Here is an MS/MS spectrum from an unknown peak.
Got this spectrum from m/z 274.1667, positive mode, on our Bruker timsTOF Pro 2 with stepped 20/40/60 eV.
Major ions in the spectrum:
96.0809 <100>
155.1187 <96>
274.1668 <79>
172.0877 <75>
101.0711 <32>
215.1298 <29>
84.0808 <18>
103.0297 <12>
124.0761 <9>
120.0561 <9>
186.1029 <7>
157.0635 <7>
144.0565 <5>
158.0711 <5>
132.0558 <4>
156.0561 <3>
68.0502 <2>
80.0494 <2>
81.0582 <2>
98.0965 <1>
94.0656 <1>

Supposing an [M+H]+ ion, M works out to 274.1667 - 1.0073 = 273.1594 Da.
Candidate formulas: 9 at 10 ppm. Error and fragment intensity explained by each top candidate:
C14H19N5O +1.7 ppm, 100%
C11H20FN5O2 -2.5 ppm, 92%
C12H24N3O2P -4.4 ppm, 71%
Scoring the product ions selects C14H19N5O (mass error +1.7 ppm, RDBE 8).
The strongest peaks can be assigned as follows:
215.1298 C12H15N4+, loss of C2H5NO
172.0877 C10H10N3+, loss of C4H10N2O
155.1187 C8H15N2O+, loss of C6H5N3
124.0761 C7H10NO+, loss of C7H10N4
120.0561 C6H6N3+, loss of C8H14N2O
103.0297 C6H3N2+, loss of C8H17N3O
101.0711 C4H9N2O+, loss of C10H11N3
96.0809 C6H10N+, loss of C8H10N4O
84.0808 C5H10N+, loss of C9H10N4O; tetrahydropyridinium (piperidine type)
Fragment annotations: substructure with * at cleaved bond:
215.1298 *CN1CCC(Nc2ccc(C#N)cn2)CC1
155.1187 *C1CCN(CC(=O)NC)CC1
124.0761 *C(=O)CN1CCC(*)CC1
120.0561 *Nc1ccc(C#N)cn1
Compound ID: 2-{4-[(5-cyanopyridin-2-yl)amino]piperidin-1-yl}-N-methylacetamide; molecular formula C14H19N5O; SMILES CNC(=O)CN1CCC(Nc2ccc(C#N)cn2)CC1
